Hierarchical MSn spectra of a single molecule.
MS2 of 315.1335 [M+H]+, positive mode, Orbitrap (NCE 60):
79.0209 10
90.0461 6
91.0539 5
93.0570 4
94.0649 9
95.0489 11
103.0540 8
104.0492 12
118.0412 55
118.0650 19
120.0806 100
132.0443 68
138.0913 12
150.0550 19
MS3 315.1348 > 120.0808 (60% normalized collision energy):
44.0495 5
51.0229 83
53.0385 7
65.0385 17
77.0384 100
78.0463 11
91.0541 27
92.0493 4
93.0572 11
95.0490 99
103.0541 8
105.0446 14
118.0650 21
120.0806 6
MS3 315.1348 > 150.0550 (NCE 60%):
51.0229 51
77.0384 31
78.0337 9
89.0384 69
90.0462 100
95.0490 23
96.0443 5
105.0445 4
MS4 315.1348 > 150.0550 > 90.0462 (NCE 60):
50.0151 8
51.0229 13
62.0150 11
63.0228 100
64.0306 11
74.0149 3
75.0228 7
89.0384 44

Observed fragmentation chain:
C17H19N2O4+ -(C9H9NO4)-> C8H10N+
C17H19N2O4+ -(C9H11NO2)-> C8H8NO2+ -(CH2NO2)-> C7H6+
Formula	C17H18N2O4
Smiles	c1cccc(N(CCO)C(=O)Cc2ccc(C(=O)NO)cc2)c1
Name	HPOB
